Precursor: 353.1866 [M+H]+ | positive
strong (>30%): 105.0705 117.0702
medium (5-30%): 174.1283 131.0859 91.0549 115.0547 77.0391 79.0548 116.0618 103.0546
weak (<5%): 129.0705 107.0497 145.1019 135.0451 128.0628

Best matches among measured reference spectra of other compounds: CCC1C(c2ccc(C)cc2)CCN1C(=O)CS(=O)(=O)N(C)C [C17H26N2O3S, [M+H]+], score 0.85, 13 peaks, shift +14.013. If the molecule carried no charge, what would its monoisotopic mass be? 352.1787. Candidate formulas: C21H24N2O3 (+1.8 ppm), C14H29FN4OS2 (+7.5 ppm), C8H24ClF3N10 (-9.3 ppm); 50 CHNOPSFCl formulas within 10 ppm. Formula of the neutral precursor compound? C21H24N2O3. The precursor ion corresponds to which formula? C21H25N2O3+. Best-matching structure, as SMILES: CC(C(=O)NCc1ccc(C(=O)O)cc1)N1CCCc2ccccc2C1. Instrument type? Bruker timsTOF Pro 2. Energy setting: 60 eV. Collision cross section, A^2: 188.4.
